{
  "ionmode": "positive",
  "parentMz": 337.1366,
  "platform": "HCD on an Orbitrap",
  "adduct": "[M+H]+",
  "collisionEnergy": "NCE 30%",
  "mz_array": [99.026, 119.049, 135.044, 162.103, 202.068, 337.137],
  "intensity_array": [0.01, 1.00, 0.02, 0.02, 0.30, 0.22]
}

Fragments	202.068 C12H12NS+, 119.049 C8H7O+
Formula	C20H20N2OS
Rdbe	12
Groups	amide, benzene ring, thiazole
Smiles	Cc1ccc(C(=O)NCCc2sc(-c3ccccc3)nc2C)cc1
